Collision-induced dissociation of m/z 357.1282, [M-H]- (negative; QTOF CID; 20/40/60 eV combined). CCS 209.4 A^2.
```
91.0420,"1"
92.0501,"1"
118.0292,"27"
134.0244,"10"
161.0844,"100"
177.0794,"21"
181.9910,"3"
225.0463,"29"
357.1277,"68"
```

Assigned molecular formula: C19H22N2O3S. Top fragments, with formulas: 161.0844 C10H11NO-, 118.0292 C7H4NO-. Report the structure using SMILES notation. CC(C)C(=O)Nc1ccc(S(=O)(=O)N2CCCc3ccccc32)cc1.
